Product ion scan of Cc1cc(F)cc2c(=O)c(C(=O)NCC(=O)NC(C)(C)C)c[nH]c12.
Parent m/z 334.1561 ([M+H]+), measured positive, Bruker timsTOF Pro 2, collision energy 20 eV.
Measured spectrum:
STRONG (above 30% of base peak)	233.0726 [C12H10FN2O2+]; 261.0677 [C13H10FN2O3+]
MEDIUM (5-30%)	204.0461 [C11H7FNO2+]; 278.0935 [C13H13FN3O3+]; 334.1562 [C17H21FN3O3+]
CCS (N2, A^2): 183.6
